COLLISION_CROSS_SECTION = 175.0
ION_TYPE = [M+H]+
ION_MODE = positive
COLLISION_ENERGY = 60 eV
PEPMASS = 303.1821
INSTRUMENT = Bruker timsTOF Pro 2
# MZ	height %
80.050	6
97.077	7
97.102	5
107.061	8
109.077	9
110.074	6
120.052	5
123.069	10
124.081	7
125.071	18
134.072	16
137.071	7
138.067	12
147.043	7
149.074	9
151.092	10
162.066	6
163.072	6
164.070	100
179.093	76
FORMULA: C16H22N4O2
FRAGMENTS: 179.093 C8H11N4O+, 134.072 C7H8N3+, 80.050 C5H6N+
SMILES: c1(NC(=O)C(C)C2CCCC2)n[nH]c2cc(C)n(C)c(=O)c12
